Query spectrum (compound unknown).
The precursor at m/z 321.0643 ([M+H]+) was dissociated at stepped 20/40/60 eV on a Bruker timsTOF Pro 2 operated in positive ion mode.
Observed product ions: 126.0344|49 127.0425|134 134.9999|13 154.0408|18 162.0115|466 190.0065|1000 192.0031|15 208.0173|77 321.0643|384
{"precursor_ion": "C15H14ClN2O4+", "fragments": "190.0065 C10H5ClNO+, 162.0115 C9H5ClN+, 127.0425 C9H5N+", "formula": "C15H13ClN2O4", "name": "4-(6-chloroquinoline-8-carbonyl)morpholine-2-carboxylic acid", "smiles": "O=C(O)C1CN(C(=O)c2cc(Cl)cc3cccnc23)CCO1"}
